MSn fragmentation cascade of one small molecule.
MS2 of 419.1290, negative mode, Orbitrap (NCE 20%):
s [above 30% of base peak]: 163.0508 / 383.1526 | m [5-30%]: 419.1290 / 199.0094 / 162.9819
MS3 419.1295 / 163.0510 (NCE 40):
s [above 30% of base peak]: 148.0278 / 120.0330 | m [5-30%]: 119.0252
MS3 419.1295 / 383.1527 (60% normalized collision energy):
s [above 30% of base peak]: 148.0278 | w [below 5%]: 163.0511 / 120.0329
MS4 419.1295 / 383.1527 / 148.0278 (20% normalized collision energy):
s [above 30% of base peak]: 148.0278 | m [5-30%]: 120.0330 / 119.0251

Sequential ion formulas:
C20H21ClFN4O3-, minus C12H14ClFN2O gives C8H7N2O2-
C20H21ClFN4O3-, minus ClH gives C20H20FN4O3-, minus C13H16FN2O gives C7H4N2O2-
Which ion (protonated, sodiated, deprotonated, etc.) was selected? [M+Cl]-. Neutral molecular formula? C20H21FN4O3. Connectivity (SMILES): Cn1c(=O)oc2cc(NC(=O)NCC3CCN(c4ccc(F)cc4)C3)ccc21.
